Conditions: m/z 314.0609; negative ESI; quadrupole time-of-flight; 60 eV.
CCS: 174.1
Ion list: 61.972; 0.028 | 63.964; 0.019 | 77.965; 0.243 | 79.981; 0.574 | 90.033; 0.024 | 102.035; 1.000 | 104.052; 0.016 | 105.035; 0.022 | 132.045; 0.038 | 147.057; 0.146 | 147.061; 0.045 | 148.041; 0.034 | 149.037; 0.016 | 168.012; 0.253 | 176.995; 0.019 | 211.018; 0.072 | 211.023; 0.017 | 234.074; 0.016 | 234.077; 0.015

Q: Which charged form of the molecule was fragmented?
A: [M-H]-
Q: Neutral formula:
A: C15H13N3O3S
Q: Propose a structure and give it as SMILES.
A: C(=O)(Nc1ccc(C)c(S(N)(=O)=O)c1)c1cccc(C#N)c1
